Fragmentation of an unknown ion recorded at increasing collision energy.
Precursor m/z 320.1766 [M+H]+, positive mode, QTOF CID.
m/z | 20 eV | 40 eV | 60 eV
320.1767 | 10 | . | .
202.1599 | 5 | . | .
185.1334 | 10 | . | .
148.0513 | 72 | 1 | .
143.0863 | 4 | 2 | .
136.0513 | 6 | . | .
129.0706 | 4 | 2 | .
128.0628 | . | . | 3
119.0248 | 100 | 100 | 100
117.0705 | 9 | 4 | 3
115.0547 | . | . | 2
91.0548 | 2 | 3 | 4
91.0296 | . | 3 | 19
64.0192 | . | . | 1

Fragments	185.1334 C14H17+; 148.0513 C7H6N3O+; 119.0248 C6H3N2O+; 91.0296 C5H3N2+
Formula	C20H21N3O
Name	4-{1-phenyl-2-azaspiro[3.5]nonane-2-carbonyl}-1H-pyrrole-2-carbonitrile
Smiles	C1(c2ccccc2)N(C(=O)c2c[nH]c(C#N)c2)CC12CCCCC2
